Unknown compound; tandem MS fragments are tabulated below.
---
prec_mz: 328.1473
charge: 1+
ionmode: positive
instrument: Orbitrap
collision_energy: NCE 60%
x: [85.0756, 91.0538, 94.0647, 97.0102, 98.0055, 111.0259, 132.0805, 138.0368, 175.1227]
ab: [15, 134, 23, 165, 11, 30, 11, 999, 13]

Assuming [M+H]+, subtracting the adduct gives 328.1473 - 1.0073 = 327.1400 Da for the neutral.
18 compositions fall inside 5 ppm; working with C18H21N3OS (-1.6 ppm; RDBE 10).
Taking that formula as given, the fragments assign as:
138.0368 C7H8NS+, loss of C11H14N2O
91.0538 C7H7+, loss of C11H15N3OS; benzyl/tropylium
Substructures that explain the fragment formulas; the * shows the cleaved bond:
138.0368 *Cc1nc2c(s1)CCC2
91.0538 *Cc1ccccc1
All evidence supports C18H21N3OS with the connectivity O=C1CN(Cc2nc3c(s2)CCC3)CCN1Cc1ccccc1.
Some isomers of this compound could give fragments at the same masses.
